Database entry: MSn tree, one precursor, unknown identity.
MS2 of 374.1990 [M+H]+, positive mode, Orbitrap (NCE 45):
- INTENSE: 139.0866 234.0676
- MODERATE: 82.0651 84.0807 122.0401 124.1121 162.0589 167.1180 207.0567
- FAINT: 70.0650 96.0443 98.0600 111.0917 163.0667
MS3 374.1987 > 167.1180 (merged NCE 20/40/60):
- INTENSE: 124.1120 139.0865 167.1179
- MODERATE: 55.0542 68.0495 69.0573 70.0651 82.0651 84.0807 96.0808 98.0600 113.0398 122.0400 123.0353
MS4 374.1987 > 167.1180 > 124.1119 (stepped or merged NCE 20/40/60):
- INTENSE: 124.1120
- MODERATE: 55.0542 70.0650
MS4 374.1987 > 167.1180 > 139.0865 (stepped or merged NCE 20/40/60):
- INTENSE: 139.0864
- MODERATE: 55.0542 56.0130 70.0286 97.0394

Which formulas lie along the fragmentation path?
C19H25FN5O2+ -(C10H10FN3O)-> C9H15N2O+ -(CHNO)-> C8H14N+
C19H25FN5O2+ -(C10H10FN3O)-> C9H15N2O+ -(C2H4)-> C7H11N2O+
formula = C19H24FN5O2
smiles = NC(=O)C1CC(C(=O)N2CCC(N3CCCC3)C2)=NN1c1ccc(F)cc1
